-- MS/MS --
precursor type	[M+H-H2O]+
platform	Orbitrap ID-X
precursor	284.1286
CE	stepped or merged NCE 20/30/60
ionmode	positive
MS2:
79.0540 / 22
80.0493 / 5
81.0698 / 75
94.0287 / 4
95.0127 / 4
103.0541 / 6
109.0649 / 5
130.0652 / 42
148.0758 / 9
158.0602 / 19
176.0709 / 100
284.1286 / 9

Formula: C17H19NO4
Smiles: C1=CCCC(C(=O)NCC(O)c2ccc(-c3ccco3)o2)C1
